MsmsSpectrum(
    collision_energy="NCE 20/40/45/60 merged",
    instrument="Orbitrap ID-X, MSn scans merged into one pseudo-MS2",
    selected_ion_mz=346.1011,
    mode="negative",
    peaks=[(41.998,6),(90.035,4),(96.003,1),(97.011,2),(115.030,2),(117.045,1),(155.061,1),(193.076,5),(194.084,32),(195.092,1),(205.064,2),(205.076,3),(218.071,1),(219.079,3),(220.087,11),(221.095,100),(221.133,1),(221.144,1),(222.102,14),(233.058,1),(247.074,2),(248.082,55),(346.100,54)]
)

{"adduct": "[M-H]-", "candidate_formulas": "C12H27ClNO4PS (-0.9 ppm), C10H15F2N9OS (-1.3 ppm), C20H17N3OS (-2.5 ppm), C9H22FN5O4S2 (-3.9 ppm); 41 CHNOPSFCl formulas within 5 ppm", "formula": "C20H17N3OS", "fragments": "248.082 C15H10N3O-, 222.102 C14H12N3-, 221.095 C14H11N3-, 220.087 C14H10N3-, 194.084 C13H10N2-", "groups": "amide, benzene ring, thiophene, imidazole", "smiles": "c1(C)ccc2nc(-c3ccc(NC(=O)Cc4cccs4)cc3)[nH]c2c1"}
